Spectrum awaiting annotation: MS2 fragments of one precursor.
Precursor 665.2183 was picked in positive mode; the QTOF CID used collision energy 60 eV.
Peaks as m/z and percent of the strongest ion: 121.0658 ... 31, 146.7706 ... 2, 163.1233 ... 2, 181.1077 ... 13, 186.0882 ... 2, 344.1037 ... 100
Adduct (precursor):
[2M+Na]+
Elemental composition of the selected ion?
C30H38N6NaO6S2+
Peak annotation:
344.1037 C15H19N3NaO3S+; 121.0658 C8H9O+
Motif-indicating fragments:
121.0658 = methoxybenzyl
Proposed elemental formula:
C15H19N3O3S
Predicted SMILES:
COc1ccc(CNS(=O)(=O)c2cn3c(n2)CCCC3)cc1
